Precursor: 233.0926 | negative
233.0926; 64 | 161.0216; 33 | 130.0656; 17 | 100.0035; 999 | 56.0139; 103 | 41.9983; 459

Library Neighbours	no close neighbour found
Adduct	[M-H]-
Formula	C12H14N2O3
Precursor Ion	C12H13N2O3-
Fragments	100.0035 C3H2NO3-; 56.0139 C2H2NO-; 41.9983 CNO-
Diagnostic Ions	41.9983 = cyanate
Smiles	O=C(O)CNC(=O)N1CCc2ccccc2C1
Instrument	Orbitrap ID-X, MSn scans merged into one pseudo-MS2
Collision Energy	stepped or merged NCE 15/20/40/60
